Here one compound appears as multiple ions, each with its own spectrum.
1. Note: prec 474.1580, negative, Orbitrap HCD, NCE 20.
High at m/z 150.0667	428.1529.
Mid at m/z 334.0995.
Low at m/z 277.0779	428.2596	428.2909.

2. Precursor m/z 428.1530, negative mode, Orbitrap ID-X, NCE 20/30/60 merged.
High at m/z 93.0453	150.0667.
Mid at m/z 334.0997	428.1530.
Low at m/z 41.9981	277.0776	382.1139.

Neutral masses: 429.1598 from 474.1580 as [M+HCOO]-, 429.1603 from 428.1530 as [M-H]-.
1. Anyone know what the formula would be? C24H20FN5O2
2. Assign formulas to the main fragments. from the [M-H]- precursor, 334.0997 C19H13FN3O2-; 150.0667 C7H8N3O-; 93.0453 C5H5N2-
3. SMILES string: C(=O)(CNC(=O)Cc1cn(-c2ccccc2)nc1-c1ccc(F)cc1)Nc1cccnc1
